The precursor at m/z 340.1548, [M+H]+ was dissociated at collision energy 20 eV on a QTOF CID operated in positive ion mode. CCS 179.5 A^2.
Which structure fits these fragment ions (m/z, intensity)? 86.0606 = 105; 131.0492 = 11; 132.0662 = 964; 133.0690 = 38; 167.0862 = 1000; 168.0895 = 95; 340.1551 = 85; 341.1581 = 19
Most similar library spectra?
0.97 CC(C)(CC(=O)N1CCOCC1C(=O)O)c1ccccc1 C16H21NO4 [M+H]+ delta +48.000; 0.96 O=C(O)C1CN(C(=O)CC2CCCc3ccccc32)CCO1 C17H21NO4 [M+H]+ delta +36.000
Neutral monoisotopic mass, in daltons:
339.1471
Proposed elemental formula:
C20H21NO4
Rings/DBs:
11
Which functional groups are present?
carboxylic acid; amide; benzene ring; morpholine
What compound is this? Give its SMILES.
O=C(O)C1COCCN1C(=O)CC(c1ccccc1)c1ccccc1
